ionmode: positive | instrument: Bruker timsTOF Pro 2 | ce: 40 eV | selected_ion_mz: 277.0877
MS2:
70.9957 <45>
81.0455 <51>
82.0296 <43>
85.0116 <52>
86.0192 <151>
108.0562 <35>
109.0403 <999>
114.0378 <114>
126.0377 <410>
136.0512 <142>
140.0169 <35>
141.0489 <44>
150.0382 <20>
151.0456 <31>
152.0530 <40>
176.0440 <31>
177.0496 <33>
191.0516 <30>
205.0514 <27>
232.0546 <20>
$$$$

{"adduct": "[M+H]+", "neutral_mass": "276.0793", "precursor_ion": "C11H13N6OS+", "fragments": "126.0377 C6H8NS+; 114.0378 C5H8NS+", "formula": "C11H12N6OS", "rdbe": "9", "groups": "pyrazole; thiazole", "smiles": "Cc1nc(Cn2nnc3c(cnn3C)c2=O)sc1C"}
